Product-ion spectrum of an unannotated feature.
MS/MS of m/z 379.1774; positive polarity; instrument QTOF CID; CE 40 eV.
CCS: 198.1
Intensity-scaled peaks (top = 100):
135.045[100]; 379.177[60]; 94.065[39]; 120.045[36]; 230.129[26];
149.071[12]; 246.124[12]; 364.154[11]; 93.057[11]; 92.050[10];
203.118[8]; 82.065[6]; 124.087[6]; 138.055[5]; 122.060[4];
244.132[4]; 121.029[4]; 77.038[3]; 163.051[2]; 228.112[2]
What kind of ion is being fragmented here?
[M+H]+
Elemental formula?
C21H22N4O3
Write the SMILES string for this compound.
C(=O)(c1ccnc(C)c1)N1CCC(c2noc(-c3ccccc3OC)n2)CC1
